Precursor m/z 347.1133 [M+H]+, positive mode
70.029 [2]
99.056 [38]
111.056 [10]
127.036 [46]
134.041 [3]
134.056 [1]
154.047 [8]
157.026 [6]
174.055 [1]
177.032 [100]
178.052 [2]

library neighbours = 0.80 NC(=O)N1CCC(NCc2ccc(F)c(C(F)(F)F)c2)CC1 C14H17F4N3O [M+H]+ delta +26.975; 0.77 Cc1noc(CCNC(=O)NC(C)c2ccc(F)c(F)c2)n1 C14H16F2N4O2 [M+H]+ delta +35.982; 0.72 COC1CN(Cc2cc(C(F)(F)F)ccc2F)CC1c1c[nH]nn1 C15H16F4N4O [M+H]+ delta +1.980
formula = C14H14F4N4O2
smiles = c1c(F)ccc(CNC(=O)NCCc2nc(C)no2)c1C(F)(F)F
name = 1-{[4-fluoro-2-(trifluoromethyl)phenyl]methyl}-3-[2-(3-methyl-1,2,4-oxadiazol-5-yl)ethyl]urea
instrument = Bruker timsTOF Pro 2
collision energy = 60 eV
ccs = 171.6
